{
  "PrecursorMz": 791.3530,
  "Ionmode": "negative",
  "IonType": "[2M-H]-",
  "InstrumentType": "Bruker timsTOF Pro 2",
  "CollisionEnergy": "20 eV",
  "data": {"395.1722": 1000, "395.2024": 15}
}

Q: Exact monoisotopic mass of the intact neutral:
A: 396.1798
Q: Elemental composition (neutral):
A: C21H24N4O4
